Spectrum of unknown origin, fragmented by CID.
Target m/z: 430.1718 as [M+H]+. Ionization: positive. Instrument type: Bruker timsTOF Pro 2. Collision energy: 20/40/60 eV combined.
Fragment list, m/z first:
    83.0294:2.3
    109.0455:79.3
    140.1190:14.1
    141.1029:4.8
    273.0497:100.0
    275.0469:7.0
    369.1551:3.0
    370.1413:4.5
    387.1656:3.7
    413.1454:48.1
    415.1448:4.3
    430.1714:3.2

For [M+H]+ the neutral molecule weighs 430.1718 - 1.0073 = 429.1645.
Elemental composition C21H24FN5O2S (+2.4 ppm, RDBE 12), picked from 154 formulas within 10 ppm.
Main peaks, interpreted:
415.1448 C20H22FN5O2S+, loss of a methyl radical (CH3)
413.1454 C21H22FN4O2S+, loss of ammonia (H3N)
370.1413 C20H21FN3OS+, loss of CH4N2O
273.0497 C14H10FN2OS+, loss of C7H15N3O
141.1029 C7H13N2O+, loss of C14H12FN3OS
140.1190 C7H14N3+, loss of C14H11FN2O2S
109.0455 C7H6F+, loss of C14H19N5O2S; fluorobenzyl
Our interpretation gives [(1-{1-[(4-fluorophenyl)methyl]-3-methyl-1H-thieno[2,3-c]pyrazole-5-carbonyl}piperidin-2-yl)methyl]urea (C21H24FN5O2S): C1CCCN(C(=O)c2cc3c(C)nn(Cc4ccc(F)cc4)c3s2)C1CNC(N)=O
